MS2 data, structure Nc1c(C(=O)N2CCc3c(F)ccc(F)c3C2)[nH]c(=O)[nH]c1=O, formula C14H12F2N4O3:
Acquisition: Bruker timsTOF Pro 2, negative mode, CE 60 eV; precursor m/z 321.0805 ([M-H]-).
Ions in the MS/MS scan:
83.026  68 <C3H3N2O->; 93.015  53 <C6H2F->; 93.018  33; 108.021  50; 113.021  66 <C6H3F2->; 119.032  30; 126.032  100; 136.017  29
Ion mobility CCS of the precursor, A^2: 171.3
